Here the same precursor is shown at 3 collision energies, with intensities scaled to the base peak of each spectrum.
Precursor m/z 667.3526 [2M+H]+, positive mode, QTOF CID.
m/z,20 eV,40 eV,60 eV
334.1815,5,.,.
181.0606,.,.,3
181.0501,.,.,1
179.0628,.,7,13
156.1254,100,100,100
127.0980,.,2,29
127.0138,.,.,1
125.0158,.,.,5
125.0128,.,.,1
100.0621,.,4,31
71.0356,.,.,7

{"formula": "C17H24ClN5", "smiles": "n1nnc(CNC2(c3ccc(Cl)cc3)CCCC2)n1CCCC"}
